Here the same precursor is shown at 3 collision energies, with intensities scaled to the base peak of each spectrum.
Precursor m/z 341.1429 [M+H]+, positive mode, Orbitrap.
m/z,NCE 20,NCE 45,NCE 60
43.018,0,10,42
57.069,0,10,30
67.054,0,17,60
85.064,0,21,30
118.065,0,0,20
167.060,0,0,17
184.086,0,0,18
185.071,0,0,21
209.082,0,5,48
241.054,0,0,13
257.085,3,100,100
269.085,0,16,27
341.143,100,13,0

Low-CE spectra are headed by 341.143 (C18H21N4OS+); high-CE spectra are headed by 257.085 (C13H13N4S+).
Formula: C18H20N4OS
Smiles: CSc1nc(NCC2CCCO2)c(C#N)c(-c2ccc(C)cc2)n1
